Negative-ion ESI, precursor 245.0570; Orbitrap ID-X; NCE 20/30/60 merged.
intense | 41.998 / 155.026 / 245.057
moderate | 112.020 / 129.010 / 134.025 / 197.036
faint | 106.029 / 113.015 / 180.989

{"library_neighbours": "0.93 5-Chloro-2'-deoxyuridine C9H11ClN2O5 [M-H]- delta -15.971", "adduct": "[M-H]-", "formula": "C9H11FN2O5", "precursor_ion": "C9H10FN2O5-", "class": "Pyrimidine 2-deoxyribonucleosides", "smiles": "O=c1[nH]c(=O)n(C2CC(O)C(CO)O2)cc1F", "name": "floxuridine"}
